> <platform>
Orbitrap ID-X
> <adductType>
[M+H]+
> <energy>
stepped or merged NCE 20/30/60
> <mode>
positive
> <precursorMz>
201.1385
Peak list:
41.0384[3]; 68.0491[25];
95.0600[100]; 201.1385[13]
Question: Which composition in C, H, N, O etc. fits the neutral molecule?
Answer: C13H16N2
Question: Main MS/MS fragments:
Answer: 95.0600 C5H7N2+
Question: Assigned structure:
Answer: Cc1cccc(C(C)c2cnc[nH]2)c1C
